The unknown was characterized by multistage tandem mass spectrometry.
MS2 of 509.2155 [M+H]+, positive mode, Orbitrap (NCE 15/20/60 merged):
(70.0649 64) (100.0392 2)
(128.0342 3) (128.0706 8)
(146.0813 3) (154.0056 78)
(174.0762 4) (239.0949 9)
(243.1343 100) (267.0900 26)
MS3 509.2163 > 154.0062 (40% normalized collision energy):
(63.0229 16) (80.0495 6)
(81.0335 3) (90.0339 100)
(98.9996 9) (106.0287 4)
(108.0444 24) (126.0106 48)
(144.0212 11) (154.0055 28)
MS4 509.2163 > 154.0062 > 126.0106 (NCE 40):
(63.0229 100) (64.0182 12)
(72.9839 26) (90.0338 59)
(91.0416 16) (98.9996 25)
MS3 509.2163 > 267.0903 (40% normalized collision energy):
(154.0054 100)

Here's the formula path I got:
C24H34ClN4O6+ -(C17H29N3O5)-> C7H5ClNO+ -(CO)-> C6H5ClN+
C24H34ClN4O6+ -(C11H18N2O4)-> C13H16ClN2O2+
MolecularFormula: C24H33ClN4O6
Molecular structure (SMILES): c1(N)ccc(C(=O)NC(C(=O)N2CCCC2C(=O)NC2CC(=O)OC2OCC)C(C)(C)C)cc1Cl
Best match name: Belnacasan
